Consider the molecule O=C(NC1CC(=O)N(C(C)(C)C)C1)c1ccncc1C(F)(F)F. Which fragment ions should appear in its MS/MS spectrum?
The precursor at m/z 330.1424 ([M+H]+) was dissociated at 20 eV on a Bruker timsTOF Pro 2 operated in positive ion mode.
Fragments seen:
BIG PEAKS (above 30% of base peak):
84.045 127.051 274.080 330.144
MID-SIZE PEAKS (5-30%):
85.040 86.097 148.037 191.044 226.080
SMALL PEAKS (below 5%):
99.055 254.072
